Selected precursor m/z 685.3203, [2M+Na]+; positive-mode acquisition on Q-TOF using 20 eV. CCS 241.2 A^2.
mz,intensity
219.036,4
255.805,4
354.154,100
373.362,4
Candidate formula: C16H21N5O3. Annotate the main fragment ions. 354.154 C16H21N5NaO3+. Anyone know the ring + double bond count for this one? 9.
